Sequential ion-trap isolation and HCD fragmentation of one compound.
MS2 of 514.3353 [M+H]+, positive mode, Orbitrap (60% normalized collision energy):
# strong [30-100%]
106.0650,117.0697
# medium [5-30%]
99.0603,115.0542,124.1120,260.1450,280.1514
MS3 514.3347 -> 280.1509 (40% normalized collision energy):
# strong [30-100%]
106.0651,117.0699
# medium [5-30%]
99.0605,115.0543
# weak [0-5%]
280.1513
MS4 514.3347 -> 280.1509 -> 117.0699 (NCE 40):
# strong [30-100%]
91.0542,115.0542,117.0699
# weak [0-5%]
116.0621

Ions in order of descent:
C29H42F2N5O+ -(C13H22N4)-> C16H20F2NO+ -(C7H11F2NO)-> C9H9+
FORMULA: C29H41F2N5O
CLASS: Tropane alkaloids
SMILES: C1C2CCC(CC1n1c(C)nnc1C(C)C)N2CCC(NC(=O)C1CCC(F)(F)CC1)c1ccccc1
NAME: Maraviroc
